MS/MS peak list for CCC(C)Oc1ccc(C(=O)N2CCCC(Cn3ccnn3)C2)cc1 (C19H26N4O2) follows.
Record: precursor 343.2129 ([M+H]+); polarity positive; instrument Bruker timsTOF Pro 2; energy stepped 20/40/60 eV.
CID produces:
High	121.0288 [C7H5O2+] / 177.0916 [C11H13O2+]
Mid	93.0339 [C6H5O+] / 343.2133 [C19H27N4O2+]
Low	274.1806 [C17H24NO2+]
Ion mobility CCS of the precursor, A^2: 189.6
